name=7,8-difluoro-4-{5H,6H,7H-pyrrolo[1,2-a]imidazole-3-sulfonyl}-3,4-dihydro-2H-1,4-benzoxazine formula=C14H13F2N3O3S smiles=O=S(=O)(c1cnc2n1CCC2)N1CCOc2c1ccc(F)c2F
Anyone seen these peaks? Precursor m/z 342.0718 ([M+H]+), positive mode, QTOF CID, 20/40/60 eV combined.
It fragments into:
95.0612 3
101.0204 2
109.0767 7
122.0409 4
123.0542 3
129.0153 3
142.0469 4
143.0312 4
155.0283 13
156.0265 34
170.0421 10
171.0458 100
173.0386 3
342.0720 30
CCS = 168.8
